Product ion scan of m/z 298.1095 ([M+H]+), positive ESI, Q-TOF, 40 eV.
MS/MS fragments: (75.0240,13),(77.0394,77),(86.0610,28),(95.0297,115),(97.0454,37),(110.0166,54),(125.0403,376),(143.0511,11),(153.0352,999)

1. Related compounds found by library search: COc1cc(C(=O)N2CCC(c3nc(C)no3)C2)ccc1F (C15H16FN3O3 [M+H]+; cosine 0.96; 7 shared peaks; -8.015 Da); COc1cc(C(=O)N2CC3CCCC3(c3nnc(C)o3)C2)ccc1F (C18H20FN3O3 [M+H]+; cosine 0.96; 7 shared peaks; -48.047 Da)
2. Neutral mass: 297.1013
3. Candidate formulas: C7H14ClF2N9 (-2.2 ppm), C10H12F5N5 (+3.2 ppm), C14H16FNO5 (+3.3 ppm), C10H15N7O2S (+4.8 ppm); 31 CHNOPSFCl formulas within 10 ppm
4. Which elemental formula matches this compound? C14H16FNO5
5. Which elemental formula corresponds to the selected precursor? C14H17FNO5+
6. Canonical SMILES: C(=O)(O)CC1COCCN1C(=O)c1ccc(F)c(OC)c1
